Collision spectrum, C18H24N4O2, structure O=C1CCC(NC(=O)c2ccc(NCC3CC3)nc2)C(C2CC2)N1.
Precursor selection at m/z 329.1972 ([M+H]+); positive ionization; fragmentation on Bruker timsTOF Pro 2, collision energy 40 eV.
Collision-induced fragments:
- Intense (30-100%): 121.040 [C6H5N2O+]; 175.088 [C10H11N2O+]
- Moderate (5-30%): 133.041 [C7H5N2O+]; 146.061 [C9H8NO+]; 147.057 [C8H7N2O+]
- Faint (0-5%): 106.053 [C6H6N2+]
Ion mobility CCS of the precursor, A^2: 192.9
